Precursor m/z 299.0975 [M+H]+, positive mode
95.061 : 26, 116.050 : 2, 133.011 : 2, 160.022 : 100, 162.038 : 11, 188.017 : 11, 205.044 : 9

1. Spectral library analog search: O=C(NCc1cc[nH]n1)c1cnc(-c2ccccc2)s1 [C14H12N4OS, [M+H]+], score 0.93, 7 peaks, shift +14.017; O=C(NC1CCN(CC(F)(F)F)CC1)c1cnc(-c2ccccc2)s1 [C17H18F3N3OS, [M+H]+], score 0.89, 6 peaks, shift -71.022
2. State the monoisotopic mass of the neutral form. 298.0888
3. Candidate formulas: C13H21Cl2FO2 (-0.1 ppm), C7H16ClFN8S (+3.7 ppm), C15H14N4OS (+4.7 ppm), C9H14ClF3N6 (-6.2 ppm), C12H24ClO2PS (-7.0 ppm); 46 CHNOPSFCl formulas within 10 ppm
4. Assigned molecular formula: C15H14N4OS
5. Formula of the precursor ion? C15H15N4OS+
6. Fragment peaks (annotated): 162.038 C9H8NS+, 160.022 C9H6NS+, 95.061 C5H7N2+
7. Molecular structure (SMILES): Cc1cc(CNC(=O)c2cnc(-c3ccccc3)s2)[nH]n1
8. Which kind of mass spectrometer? Bruker timsTOF Pro 2
9. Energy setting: 40 eV
